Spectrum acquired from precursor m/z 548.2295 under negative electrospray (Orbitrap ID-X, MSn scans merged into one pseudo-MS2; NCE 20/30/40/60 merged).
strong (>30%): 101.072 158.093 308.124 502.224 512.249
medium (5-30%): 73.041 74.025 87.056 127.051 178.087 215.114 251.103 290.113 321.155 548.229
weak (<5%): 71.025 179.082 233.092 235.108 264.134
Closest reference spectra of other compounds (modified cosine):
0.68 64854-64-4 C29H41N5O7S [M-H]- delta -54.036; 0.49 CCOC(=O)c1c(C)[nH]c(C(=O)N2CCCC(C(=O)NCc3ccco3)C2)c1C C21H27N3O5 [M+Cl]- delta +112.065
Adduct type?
[M+Cl]-
So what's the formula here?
C26H35N5O6
Class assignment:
Amino acids, peptides, and analogues
Structure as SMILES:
CC(NC(=O)C(N)Cc1ccc(O)cc1)C(=O)NCC(=O)N(C)C(Cc1ccccc1)C(=O)NCCO
Structure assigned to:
DAMGO
